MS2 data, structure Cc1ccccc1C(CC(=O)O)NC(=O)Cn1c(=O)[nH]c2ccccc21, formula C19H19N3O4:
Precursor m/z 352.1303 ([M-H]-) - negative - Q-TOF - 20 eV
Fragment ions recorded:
msms = {145.041: (9, "C8H5N2O-"), 161.061: (2, "C10H9O2-"), 173.036: (23, "C9H5N2O2-"), 178.088: (6, "C10H12NO2-"), 190.062: (100, "C9H8N3O2-"), 292.110: (6, "C17H14N3O2-"), 352.131: (95, "C19H18N3O4-")}
CCS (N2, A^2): 182.7
